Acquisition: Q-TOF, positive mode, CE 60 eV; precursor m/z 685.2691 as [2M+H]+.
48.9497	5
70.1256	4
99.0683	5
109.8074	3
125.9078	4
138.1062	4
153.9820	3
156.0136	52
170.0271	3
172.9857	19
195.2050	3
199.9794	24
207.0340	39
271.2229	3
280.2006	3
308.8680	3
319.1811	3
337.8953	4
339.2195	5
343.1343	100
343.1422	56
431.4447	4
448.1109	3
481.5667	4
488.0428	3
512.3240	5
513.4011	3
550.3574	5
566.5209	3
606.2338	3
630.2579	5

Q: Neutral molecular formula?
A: C15H17F3N4O2
Q: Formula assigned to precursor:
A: C30H35F6N8O4+
Q: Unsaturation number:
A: 8
Q: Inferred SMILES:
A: COc1c(C(=O)N(CC2CC2)CC(F)(F)F)cnc2c1cnn2C
